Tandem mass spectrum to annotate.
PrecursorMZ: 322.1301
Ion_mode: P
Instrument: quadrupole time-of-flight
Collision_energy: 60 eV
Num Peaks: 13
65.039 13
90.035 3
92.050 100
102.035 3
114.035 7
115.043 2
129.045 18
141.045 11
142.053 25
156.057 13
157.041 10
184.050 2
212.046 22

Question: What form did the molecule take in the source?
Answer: [M+H]+
Question: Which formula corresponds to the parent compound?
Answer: C17H15N5O2
Question: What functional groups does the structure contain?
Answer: amide; benzene ring; pyridine; pyrazole
Question: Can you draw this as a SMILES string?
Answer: Cc1cccc(C(=O)Nc2ccc(-n3ccc(C(N)=O)n3)cc2)n1
